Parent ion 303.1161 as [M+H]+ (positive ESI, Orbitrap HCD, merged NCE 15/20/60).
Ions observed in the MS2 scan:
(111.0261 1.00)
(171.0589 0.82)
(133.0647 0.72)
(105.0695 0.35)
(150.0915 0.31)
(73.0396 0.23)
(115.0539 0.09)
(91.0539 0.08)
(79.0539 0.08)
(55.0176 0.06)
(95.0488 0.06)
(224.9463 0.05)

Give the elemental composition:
C16H18N2O2S
Identify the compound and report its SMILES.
Cc1ccc(CNC(=O)NC2c3ccccc3CC2O)s1
